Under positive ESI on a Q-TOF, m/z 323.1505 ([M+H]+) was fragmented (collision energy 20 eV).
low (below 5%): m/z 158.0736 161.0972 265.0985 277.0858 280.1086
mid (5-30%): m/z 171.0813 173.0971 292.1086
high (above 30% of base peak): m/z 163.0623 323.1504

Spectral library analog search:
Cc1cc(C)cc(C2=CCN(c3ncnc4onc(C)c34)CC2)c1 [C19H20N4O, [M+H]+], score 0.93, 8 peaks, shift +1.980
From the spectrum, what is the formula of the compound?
C18H18N4O2
Molecular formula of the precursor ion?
C18H19N4O2+
Note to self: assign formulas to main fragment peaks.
292.1086 C17H14N3O2+; 173.0971 C12H13O+; 171.0813 C12H11O+; 163.0623 C7H7N4O+; 161.0972 C11H13O+
Functional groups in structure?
methoxy, benzene ring, pyrimidine
Structure, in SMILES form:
COc1cccc(C2=CCN(c3ncnc4onc(C)c34)CC2)c1
Annotated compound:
4-(3-methoxyphenyl)-1-{3-methyl-[1,2]oxazolo[5,4-d]pyrimidin-4-yl}-1,2,3,6-tetrahydropyridine
